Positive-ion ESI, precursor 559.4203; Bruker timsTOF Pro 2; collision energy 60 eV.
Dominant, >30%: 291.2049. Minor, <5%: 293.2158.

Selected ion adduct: [2M+Na]+
Anyone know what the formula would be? C15H28N2O2
Precursor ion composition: C30H56N4NaO4+
